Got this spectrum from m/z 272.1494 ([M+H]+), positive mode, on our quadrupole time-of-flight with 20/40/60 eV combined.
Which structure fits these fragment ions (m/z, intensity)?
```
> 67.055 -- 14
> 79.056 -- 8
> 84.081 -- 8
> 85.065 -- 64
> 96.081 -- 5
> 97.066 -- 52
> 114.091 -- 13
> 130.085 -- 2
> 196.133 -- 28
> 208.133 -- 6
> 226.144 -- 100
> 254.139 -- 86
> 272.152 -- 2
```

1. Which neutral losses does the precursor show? H2O (water) to 254.139, CH2O2 (formic acid (or H2O + CO)) to 226.144
2. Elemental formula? C13H21NO5
3. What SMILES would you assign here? O=C(NCC1(C(=O)O)CCOCC1)C1CCCCO1
